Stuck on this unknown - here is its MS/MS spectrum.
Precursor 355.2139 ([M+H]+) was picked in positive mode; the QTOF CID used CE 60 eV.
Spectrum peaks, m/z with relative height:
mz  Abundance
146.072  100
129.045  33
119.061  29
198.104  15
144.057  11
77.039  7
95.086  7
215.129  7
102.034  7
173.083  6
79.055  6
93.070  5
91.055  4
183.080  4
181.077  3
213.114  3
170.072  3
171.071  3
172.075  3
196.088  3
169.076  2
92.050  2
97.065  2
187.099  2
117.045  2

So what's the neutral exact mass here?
354.2056
Which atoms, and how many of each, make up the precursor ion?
C20H27N4O2+
Write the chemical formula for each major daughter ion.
198.104 C12H12N3+; 146.072 C8H8N3+; 129.045 C8H5N2+
Calculated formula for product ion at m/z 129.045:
C8H5N2+
Determine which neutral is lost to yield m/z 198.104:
C8H15NO2
Do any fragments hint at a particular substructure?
77.039 = phenyl
What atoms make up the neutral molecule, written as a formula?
C20H26N4O2
Note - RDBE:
10
Functional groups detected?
amide, benzene ring, pyrrolidine
Report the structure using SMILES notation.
C1CCCN1c1nc2ccccc2nc1NC(=O)CCC1CCOCC1
